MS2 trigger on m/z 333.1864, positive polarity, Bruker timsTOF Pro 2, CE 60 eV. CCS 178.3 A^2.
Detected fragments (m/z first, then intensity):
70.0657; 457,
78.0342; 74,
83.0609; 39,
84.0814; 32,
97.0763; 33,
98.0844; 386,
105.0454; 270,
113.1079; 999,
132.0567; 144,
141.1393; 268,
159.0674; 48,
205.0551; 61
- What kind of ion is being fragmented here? [M+H]+
- Write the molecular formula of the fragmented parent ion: C16H25N6S+
- Which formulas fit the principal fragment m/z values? 113.1079 C6H13N2+, 98.0844 C5H10N2+, 70.0657 C4H8N+
- Lost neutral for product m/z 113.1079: C10H12N4S
- So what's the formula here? C16H24N6S
- Ring/double-bond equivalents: 8
- Putative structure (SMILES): CN1CCN(CCCSc2nnc(-c3ccccn3)n2C)CC1
